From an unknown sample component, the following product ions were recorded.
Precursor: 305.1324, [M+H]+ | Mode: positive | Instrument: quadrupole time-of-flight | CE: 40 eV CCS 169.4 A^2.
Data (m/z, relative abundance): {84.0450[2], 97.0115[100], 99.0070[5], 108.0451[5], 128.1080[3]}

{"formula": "C16H20N2O2S", "rdbe": "8", "name": "2,6-dimethyl-4-{1-[(thiophen-2-yl)methyl]-1H-pyrrole-2-carbonyl}morpholine", "smiles": "CC1CN(C(=O)c2cccn2Cc2cccs2)CC(C)O1"}
